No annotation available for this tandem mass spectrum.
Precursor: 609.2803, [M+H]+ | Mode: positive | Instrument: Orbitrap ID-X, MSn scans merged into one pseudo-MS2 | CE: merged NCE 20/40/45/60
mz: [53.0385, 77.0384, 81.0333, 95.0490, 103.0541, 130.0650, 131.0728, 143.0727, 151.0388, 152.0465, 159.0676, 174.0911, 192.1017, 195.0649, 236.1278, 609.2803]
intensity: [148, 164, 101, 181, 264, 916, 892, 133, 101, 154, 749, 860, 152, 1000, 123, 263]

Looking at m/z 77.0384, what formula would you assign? C6H5+
Are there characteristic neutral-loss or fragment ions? 130.0650 = indolylmethyl (quinolinium), 77.0384 = phenyl
Molecular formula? C33H40N2O9
RDBE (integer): 15
Putative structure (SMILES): COC(=O)C1C2CC3c4[nH]c5cc(OC)ccc5c4CCN3CC2CC(OC(=O)c2cc(OC)c(OC)c(OC)c2)C1OC
What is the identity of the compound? reserpine
Which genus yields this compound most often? Rauvolfia
